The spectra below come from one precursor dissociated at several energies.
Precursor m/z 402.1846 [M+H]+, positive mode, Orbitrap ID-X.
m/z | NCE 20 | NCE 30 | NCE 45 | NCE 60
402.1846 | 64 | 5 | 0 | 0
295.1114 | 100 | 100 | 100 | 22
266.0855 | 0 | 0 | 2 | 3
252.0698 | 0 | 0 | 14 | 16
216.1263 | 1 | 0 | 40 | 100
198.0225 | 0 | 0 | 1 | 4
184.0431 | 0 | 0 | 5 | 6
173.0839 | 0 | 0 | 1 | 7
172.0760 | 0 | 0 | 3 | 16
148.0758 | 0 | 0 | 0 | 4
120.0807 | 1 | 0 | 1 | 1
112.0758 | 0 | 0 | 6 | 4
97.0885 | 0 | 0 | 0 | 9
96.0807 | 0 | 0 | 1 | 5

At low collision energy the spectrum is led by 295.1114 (C14H19N2O3S+); at high energy, 216.1263 (C13H16N2O+) takes over.
Q: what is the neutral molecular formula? C21H27N3O3S. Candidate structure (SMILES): Cc1cccc(CCN2CCC(C(=O)c3ccc(NS(C)(=O)=O)cc3)CC2)n1.
